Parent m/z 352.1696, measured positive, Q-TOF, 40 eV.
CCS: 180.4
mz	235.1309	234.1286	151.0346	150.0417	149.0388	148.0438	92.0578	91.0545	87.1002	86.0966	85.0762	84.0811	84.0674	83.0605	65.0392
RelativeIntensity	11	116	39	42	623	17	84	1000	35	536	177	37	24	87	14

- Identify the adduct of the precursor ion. [M+H]+
- Which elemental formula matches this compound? C17H25N3O3S
- Fragment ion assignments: 91.0545 C7H7+, 86.0966 C5H12N+, 85.0762 C4H9N2+, 84.0811 C5H10N+, 83.0605 C4H7N2+
- SMILES: O=C(Cc1ccccc1)N1CCN(S(=O)(=O)N2CCCCC2)CC1
